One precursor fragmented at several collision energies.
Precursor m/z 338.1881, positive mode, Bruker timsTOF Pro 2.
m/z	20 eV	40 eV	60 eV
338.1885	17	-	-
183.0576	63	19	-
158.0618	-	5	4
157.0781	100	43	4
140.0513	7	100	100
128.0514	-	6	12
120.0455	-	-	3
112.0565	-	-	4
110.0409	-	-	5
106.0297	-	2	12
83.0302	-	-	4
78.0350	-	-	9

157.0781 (C7H10FN2O+) rules the low-energy spectrum, and 140.0513 (C7H7FNO+) rules the high-energy one.
{"adduct": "[M+H]+", "fragments": "183.0576 C8H8FN2O2+; 157.0781 C7H10FN2O+; 140.0513 C7H7FNO+; 128.0514 C6H7FNO+", "formula": "C17H24FN3O3", "smiles": "COc1ccnc(CNC(=O)NC2CC3(COC(C)(C)C3)C2)c1F", "name": "3-{7,7-dimethyl-6-oxaspiro[3.4]octan-2-yl}-1-[(3-fluoro-4-methoxypyridin-2-yl)methyl]urea"}
